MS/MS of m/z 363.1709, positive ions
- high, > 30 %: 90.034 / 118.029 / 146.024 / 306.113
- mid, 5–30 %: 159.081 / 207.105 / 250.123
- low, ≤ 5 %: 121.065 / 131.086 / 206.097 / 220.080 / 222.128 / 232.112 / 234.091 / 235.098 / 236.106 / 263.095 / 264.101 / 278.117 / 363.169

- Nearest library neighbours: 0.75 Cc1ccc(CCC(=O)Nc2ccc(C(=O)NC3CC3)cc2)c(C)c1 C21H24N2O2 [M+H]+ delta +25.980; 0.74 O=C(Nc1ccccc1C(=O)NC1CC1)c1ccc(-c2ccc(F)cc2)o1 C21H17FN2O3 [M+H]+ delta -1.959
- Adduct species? [M+H]+
- Based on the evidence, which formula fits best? C22H22N2O3
- Exercise: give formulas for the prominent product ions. 306.113 C19H16NO3+; 146.024 C8H4NO2+; 90.034 C6H4N+
- Write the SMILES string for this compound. Cc1ccc2c(CC(=O)Nc3cccc(C(=O)NC4CC4)c3)coc2c1C
- MS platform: Bruker timsTOF Pro 2
- Collision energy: 20/40/60 eV combined
- Collision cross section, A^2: 199.9
